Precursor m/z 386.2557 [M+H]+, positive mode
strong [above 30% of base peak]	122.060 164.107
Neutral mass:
385.2478
Formula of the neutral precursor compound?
C21H31N5O2
What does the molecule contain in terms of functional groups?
amide, tertiary amine
Which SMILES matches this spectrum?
C1CN(Cc2noc(C3CC3)n2)CCCN1C(=O)c1cc(C)n(C(C)C)c1C
Instrument:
Bruker timsTOF Pro 2
CE:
40 eV
Collision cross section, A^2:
199.6
